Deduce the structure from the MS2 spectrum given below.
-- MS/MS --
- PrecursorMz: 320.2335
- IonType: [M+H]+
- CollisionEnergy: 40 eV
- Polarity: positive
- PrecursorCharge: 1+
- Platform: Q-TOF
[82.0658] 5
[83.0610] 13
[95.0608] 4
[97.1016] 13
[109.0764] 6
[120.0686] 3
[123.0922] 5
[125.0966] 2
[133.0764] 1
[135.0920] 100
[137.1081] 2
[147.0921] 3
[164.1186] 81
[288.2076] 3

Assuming [M+H]+, what neutral mass results? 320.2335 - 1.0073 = 319.2262 Da.
Filtering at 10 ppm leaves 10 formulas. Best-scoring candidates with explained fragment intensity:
C18H29N3O2 +0.8 ppm, 100%
C11H29N9S -1.4 ppm, 19%
C11H26FN9O +5.6 ppm, 21%
C16H28F3N3 +8.4 ppm, 19%
C14H25N9 +9.2 ppm, 98%
Alternative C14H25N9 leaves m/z 288.2076 unexplained; C18H29N3O2 annotates it as C17H26N3O+.
C18H29N3O2 explains the most fragment signal, so it is taken as the formula (+0.8 ppm, 6 rings plus double bonds).
Candidate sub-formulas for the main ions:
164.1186 C9H14N3+, loss of C9H16O2
135.0920 C8H11N2+, loss of C10H19NO2
123.0922 C7H11N2+, loss of C11H19NO2
109.0764 C6H9N2+, loss of C12H21NO2
97.1016 C7H13+, loss of C11H17N3O2
83.0610 C4H7N2+, loss of C14H23NO2
82.0658 C5H8N+, loss of C13H22N2O2
Formula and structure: C18H29N3O2; COC1(c2nccn2C)CCN(C(=O)CC2CCCCC2)CC1
